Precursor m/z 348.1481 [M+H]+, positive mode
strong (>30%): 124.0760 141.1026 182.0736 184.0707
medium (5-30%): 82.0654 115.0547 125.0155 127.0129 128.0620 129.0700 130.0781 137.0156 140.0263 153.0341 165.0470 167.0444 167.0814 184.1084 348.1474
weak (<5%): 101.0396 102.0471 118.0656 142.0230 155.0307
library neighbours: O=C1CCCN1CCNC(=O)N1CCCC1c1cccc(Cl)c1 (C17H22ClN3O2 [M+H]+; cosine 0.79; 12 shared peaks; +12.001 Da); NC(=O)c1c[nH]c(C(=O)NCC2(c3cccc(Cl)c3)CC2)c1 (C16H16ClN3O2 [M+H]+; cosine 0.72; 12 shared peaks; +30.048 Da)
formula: C18H22ClN3O2
precursor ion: C18H23ClN3O2+
fragments: 182.0736 C10H13ClN+; 141.1026 C7H13N2O+; 130.0781 C10H10+; 125.0155 C7H6Cl+; 124.0760 C7H10NO+
diagnostic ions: 125.0155 = chlorobenzyl
name: 3-{[1-(3-chlorophenyl)cyclopropyl]methyl}-1-[2-(3,5-dimethyl-1,2-oxazol-4-yl)ethyl]urea
smiles: Cc1noc(C)c1CCNC(=O)NCC1(c2cccc(Cl)c2)CC1
instrument: Bruker timsTOF Pro 2
collision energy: 20/40/60 eV combined
ccs: 171.8
